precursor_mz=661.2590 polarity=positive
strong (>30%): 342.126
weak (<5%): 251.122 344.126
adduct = [2M+Na]+
formula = C16H21N3O2S
smiles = CC(C)(C)c1csc(C2CCCCN2C(=O)c2ccon2)n1
instrument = Bruker timsTOF Pro 2
collision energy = 40 eV
ccs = 256.4
